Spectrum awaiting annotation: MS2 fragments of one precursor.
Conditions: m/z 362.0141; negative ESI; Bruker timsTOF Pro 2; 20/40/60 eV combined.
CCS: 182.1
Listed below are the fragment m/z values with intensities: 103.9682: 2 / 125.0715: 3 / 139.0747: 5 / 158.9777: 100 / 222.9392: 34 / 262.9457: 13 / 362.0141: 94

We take [M-H]-, so the intact neutral weighs 362.0141 + 1.0073 = 363.0214 Da.
139 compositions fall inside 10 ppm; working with C13H15Cl2N3O3S (+0.7 ppm; RDBE 7).
The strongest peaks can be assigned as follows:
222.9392 C7H5Cl2O2S-, loss of C6H9N3O
158.9777 C7H5Cl2-, loss of C6H9N3O3S
Fragment-to-structure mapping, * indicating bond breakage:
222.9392 *S(=O)(=O)Cc1ccc(Cl)cc1Cl
158.9777 *Cc1ccc(Cl)cc1Cl
So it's CC(C)(C)c1nc(NS(=O)(=O)Cc2ccc(Cl)cc2Cl)no1, which fits C13H15Cl2N3O3S.
